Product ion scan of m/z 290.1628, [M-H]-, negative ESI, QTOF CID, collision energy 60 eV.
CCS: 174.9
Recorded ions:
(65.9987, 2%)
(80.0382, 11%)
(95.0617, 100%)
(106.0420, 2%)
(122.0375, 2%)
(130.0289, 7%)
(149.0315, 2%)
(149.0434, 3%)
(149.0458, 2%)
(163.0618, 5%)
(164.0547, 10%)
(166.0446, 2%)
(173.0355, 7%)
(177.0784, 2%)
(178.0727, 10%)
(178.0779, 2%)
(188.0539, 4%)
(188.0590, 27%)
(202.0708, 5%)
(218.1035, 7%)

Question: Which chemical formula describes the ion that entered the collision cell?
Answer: C14H20N5O2-
Question: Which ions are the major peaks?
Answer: 202.0708 C9H8N5O-; 164.0547 C6H6N5O-
Question: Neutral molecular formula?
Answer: C14H21N5O2
Question: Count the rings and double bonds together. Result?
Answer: 7
Question: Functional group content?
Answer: aniline nitrogen, morpholine, pyrazole, pyrimidine
Question: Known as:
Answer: 6-(2,5-diethylmorpholin-4-yl)-1-methyl-1H,4H,5H-pyrazolo[3,4-d]pyrimidin-4-one
Question: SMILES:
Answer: CCC1CN(c2nc3c(cnn3C)c(=O)[nH]2)C(CC)CO1
